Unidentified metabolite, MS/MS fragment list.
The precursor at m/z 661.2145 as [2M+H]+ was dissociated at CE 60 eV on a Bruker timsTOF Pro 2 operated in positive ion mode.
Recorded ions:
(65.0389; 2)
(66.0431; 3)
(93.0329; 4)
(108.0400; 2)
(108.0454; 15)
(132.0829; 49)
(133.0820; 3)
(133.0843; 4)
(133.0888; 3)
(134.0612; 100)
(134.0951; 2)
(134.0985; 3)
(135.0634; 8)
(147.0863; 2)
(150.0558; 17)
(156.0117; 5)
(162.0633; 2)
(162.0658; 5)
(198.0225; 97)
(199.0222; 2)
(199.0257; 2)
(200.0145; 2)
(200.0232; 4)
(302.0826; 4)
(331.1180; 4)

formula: C17H18N2O3S
smiles: CC(=O)Nc1ccc(S(=O)(=O)N2CCCc3ccccc32)cc1
